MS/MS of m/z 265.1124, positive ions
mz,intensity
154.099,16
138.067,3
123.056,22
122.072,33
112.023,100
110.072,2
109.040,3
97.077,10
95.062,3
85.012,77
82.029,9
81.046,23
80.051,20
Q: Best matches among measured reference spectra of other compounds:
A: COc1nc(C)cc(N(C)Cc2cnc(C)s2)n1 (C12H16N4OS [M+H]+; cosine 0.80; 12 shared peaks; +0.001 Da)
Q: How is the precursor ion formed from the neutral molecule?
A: [M+H]+
Q: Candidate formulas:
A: C13H22Cl2O (+1.3 ppm), C12H16N4OS (+2.4 ppm), C8H16N4O6 (-7.0 ppm); 20 CHNOPSFCl formulas within 10 ppm
Q: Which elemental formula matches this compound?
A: C12H16N4OS
Q: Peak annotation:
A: 154.099 C7H12N3O+, 123.056 C6H7N2O+, 122.072 C6H8N3+, 112.023 C5H6NS+, 81.046 C4H5N2+
Q: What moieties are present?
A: methoxy; thiazole; pyrimidine
Q: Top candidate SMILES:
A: COc1nc(C)cc(N(C)Cc2scnc2C)n1
Q: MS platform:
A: Bruker timsTOF Pro 2
Q: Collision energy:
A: 60 eV
Q: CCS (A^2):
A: 158.0
